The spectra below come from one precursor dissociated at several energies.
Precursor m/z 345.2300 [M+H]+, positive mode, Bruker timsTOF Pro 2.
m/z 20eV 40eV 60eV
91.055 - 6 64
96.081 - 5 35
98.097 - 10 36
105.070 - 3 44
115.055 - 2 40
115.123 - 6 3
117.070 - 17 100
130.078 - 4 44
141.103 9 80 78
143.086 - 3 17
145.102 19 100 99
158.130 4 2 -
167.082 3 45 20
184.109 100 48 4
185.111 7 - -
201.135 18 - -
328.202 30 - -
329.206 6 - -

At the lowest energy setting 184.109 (C8H14N3O2+) is the base peak; at the highest, 117.070 (C9H9+) is.
Formula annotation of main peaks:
328.202 C19H26N3O2+, 201.135 C8H17N4O2+, 184.109 C8H14N3O2+, 167.082 C8H11N2O2+, 145.102 C11H13+, 143.086 C11H11+, 141.103 C7H13N2O+, 130.078 C10H10+
From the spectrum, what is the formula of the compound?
C19H28N4O2
Structure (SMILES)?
NC(=O)NCC1CCCN(C(=O)NC2CCCCc3ccccc32)C1
Give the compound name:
3-[(carbamoylamino)methyl]-N-{6,7,8,9-tetrahydro-5H-benzo[7]annulen-5-yl}piperidine-1-carboxamide
